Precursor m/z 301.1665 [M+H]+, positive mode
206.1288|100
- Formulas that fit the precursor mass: C9H20N10S (-0.3 ppm), C11H23F3N4S (-1.1 ppm), C16H20N4O2 (+2.0 ppm), C12H25FO7 (+2.6 ppm), C14H25N2O3P (-3.5 ppm); 13 CHNOPSFCl formulas within 5 ppm
- what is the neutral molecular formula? C16H20N4O2
- Which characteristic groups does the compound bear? pyridine, piperidine
- Known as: 1-methyl-3-{3-[(pyridin-4-yloxy)methyl]piperidin-1-yl}-1,2-dihydropyrazin-2-one
- Suggested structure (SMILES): Cn1ccnc(N2CCCC(COc3ccncc3)C2)c1=O
- Instrument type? Orbitrap ID-X
- Which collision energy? 15% (normalized)
